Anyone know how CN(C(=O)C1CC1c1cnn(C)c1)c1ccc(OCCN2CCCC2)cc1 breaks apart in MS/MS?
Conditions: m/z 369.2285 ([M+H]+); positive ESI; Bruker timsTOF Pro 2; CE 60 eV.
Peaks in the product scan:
BEGIN PEAKS
149.071|11 "C8H9N2O+"
148.076|5 "C9H10NO+"
134.048|5 "C7H6N2O+"
122.060|6 "C7H8NO+"
121.077|23 "C7H9N2+"
108.045|4
98.097|100 "C6H12N+"
96.081|8 "C6H10N+"
94.065|13 "C6H8N+"
84.081|11 "C5H10N+"
80.049|11 "C5H6N+"
70.065|79 "C4H8N+"
END PEAKS
